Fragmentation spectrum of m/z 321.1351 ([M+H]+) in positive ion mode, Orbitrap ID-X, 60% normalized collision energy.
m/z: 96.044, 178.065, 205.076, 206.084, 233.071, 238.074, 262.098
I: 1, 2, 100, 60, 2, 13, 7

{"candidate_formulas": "C18H16N4O2 (+1.6 ppm), C18H24OS2 (+3.0 ppm), C8H22F2N6OS2 (+4.3 ppm), C14H24O6S (-4.8 ppm); 27 CHNOPSFCl formulas within 5 ppm", "formula": "C18H16N4O2", "precursor_ion": "C18H17N4O2+", "smiles": "c1(-c2cc(C(=O)NCC(=O)NC)c3ccccc3n2)ccccn1"}
